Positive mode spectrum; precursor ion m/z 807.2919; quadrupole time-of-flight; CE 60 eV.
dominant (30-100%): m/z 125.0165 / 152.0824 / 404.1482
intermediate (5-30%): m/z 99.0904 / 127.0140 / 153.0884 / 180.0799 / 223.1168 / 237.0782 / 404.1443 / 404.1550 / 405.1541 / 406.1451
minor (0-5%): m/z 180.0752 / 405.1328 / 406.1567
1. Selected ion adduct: [2M+H]+
2. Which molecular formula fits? C19H22ClN5O3
3. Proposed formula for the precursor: C38H45Cl2N10O6+
4. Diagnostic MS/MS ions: 125.0165 = chlorobenzyl
5. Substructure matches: amide; lactam; benzene ring; piperazine; aryl chloride
6. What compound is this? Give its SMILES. O=C(Cn1nc2n(c1=O)CCCC2)N1CCN(Cc2ccc(Cl)cc2)C(=O)C1
